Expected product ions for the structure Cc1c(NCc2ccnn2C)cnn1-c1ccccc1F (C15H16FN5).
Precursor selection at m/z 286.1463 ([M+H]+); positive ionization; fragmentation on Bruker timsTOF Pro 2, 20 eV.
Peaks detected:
peak_mz;int
286.147;100
269.120;22
242.108;3
204.094;12
191.086;18
178.078;5
175.098;13
158.072;2
151.098;4
148.088;9
136.056;5
95.061;62
